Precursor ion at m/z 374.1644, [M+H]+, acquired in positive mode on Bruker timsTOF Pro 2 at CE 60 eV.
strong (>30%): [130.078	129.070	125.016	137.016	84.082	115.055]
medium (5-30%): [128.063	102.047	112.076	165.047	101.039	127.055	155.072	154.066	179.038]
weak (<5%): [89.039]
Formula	C20H24ClN3O2
Smiles	CCC(=O)N1CCCC(c2nc(C3(c4cccc(Cl)c4)CCC3)no2)C1
Name	1-(3-{3-[1-(3-chlorophenyl)cyclobutyl]-1,2,4-oxadiazol-5-yl}piperidin-1-yl)propan-1-one
